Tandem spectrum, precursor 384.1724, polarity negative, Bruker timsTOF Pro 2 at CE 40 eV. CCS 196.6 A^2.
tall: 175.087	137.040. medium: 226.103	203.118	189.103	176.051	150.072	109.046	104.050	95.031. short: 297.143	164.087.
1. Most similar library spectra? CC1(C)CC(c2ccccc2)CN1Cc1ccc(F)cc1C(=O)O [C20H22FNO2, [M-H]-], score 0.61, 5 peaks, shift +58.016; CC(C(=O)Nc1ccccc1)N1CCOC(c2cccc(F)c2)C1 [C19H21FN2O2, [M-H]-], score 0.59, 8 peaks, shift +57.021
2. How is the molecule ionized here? [M-H]-
3. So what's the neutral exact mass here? 385.1802
4. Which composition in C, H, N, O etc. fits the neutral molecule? C21H24FN3O3
5. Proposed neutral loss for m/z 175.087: C11H12FNO2
6. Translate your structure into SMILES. C(=O)(NC)C(NC(=O)CN1CCOC(c2cccc(F)c2)C1)c1ccccc1
7. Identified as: 2-{2-[2-(3-fluorophenyl)morpholin-4-yl]acetamido}-N-methyl-2-phenylacetamide
